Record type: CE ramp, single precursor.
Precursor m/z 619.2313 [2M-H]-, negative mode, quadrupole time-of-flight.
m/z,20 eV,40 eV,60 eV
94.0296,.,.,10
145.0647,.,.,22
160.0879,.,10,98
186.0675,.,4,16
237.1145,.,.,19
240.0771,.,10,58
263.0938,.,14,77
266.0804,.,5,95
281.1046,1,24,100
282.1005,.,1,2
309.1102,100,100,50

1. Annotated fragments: 309.1102 C15H13N6O2-; 94.0296 C5H4NO-
2. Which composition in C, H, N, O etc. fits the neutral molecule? C15H14N6O2
3. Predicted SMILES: Cc1nnnn1-c1cc(NC(=O)c2cccnc2O)ccc1C
